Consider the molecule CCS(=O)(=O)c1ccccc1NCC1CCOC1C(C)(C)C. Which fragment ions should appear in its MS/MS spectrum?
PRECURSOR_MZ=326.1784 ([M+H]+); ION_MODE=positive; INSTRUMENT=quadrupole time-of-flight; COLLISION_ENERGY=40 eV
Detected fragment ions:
mz_values = [80.050, 81.070, 92.050, 105.058, 109.011, 119.037, 124.022, 134.007, 140.017, 152.017, 186.059, 198.059]
intensity_values = [4, 4, 15, 2, 6, 5, 22, 5, 9, 33, 4, 100]
assignment = ["C5H6N+", "C6H9+", "C6H6N+", "C7H7N+", "C6H5S+", "", "C6H6NS+", "C7H4NS+", "C6H6NOS+", "C7H6NOS+", "C8H12NO2S+", "C9H12NO2S+"]
CCS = 175.4
